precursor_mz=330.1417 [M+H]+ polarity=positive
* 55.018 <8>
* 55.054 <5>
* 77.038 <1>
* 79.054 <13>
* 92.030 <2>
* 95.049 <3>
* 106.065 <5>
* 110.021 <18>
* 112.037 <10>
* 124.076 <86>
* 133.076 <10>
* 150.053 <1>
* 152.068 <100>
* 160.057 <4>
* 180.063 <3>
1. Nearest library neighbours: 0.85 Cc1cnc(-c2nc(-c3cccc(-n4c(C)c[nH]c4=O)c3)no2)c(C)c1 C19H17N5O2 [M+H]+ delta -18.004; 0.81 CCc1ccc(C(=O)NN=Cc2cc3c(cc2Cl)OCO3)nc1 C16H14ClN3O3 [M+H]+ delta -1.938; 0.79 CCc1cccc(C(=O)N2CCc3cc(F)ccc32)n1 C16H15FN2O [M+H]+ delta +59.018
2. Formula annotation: C15H18F3N3O2
3. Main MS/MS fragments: 152.068 C6H9F3N+; 112.037 C3H5F3N+; 110.021 C3H3F3N+
4. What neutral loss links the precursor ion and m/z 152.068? C9H10N2O2
5. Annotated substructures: amide, lactam, pyridine, trifluoromethyl
6. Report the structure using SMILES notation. CCc1ccnc(C(=O)NC2CCCN(CC(F)(F)F)C2=O)c1
7. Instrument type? Orbitrap ID-X
8. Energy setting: 60% (normalized)
